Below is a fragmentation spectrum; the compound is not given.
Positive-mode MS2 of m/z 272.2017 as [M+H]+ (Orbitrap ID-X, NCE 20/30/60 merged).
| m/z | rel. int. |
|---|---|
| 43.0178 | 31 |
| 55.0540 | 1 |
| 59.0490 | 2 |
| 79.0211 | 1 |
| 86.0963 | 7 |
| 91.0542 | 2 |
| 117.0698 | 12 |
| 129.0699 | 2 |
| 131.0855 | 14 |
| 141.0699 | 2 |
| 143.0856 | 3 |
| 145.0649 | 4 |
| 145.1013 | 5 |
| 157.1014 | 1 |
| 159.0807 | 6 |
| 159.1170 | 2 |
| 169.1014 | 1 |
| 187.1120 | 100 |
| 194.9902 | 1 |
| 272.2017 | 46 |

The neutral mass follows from [M+H]+ as 272.2017 - 1.0073 = 271.1944 Da.
Candidate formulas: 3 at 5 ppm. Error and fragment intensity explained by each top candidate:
C15H26FNO2 -1.2 ppm, 21%
C18H25NO +3.0 ppm, 99%
C8H23F2N7O +4.5 ppm, 8%
The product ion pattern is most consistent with C18H25NO (mass error +3.0 ppm, RDBE 7).
Product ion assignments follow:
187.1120 C13H15O+, loss of piperidine (C5H11N)
159.0807 C11H11O+, loss of C7H15N
145.1013 C11H13+, loss of C7H13NO
131.0855 C10H11+, loss of C8H15NO
117.0698 C9H9+, loss of C9H17NO
86.0963 C5H12N+, loss of C13H14O
43.0178 C2H3O+, loss of C16H23N
We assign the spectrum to Nepinalone, formula C18H25NO, SMILES C1CC(=O)C(C)(CCN2CCCCC2)c2ccccc21.
What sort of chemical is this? Benzenoids > Tetralins
